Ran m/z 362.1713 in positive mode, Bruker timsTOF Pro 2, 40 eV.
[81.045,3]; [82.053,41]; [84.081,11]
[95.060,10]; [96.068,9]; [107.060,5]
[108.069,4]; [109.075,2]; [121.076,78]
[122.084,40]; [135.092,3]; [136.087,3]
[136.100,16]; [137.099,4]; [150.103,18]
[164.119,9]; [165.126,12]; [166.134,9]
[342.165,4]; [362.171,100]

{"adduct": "[M+H]+", "formula": "C16H25F2N3O2S", "smiles": "CN(CC1CCc2nccn2C1)S(=O)(=O)CC1CCCCC1(F)F"}
